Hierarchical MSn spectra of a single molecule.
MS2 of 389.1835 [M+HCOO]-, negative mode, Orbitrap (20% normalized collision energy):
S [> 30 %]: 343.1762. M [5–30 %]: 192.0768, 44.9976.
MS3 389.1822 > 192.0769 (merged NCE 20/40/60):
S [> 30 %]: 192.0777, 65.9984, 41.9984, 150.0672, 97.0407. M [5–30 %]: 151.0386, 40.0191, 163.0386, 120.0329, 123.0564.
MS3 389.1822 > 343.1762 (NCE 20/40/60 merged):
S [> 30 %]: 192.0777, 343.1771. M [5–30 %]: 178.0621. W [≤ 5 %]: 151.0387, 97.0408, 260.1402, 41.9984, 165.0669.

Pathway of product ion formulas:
C19H25N4O5- -(C10H15NO3)-> C9H10N3O2-
C19H25N4O5- -(CH2O2)-> C18H23N4O3-
{"formula": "C18H24N4O3", "smiles": "CCc1noc2nc(C)n(CC(=O)NCCC3=CCCCC3)c(=O)c12"}
